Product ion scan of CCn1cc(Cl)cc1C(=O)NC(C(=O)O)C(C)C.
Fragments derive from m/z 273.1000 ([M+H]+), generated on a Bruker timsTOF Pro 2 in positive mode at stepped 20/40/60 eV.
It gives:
mass Relative
156.0228 100
127.9909 13
99.9957 10
128.0271 4
93.0583 4
